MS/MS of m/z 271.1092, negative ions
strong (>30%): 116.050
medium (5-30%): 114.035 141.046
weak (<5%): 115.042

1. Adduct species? [M-H]-
2. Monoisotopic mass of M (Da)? 272.1161
3. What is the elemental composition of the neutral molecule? C15H16N2O3
4. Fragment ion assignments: 141.046 C9H5N2-, 116.050 C8H6N-, 114.035 C8H4N-
5. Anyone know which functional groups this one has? carboxylic acid; amide; benzene ring; indole; pyrrolidine
6. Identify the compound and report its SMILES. O=C(O)CC1CCCN1C(=O)c1cccc2cc[nH]c12
7. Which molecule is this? 2-[1-(1H-indole-7-carbonyl)pyrrolidin-2-yl]acetic acid
8. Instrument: Bruker timsTOF Pro 2
9. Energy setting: 60 eV
10. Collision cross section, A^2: 162.3
